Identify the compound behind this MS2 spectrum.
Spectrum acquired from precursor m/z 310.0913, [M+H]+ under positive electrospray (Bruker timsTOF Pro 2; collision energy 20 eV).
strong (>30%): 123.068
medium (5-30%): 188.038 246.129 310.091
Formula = C15H16FNO3S
Groups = sulfone; benzene ring; pyridine; aryl fluoride
Smiles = CC(c1ccccc1F)S(=O)(=O)Cc1ccn(C)c(=O)c1
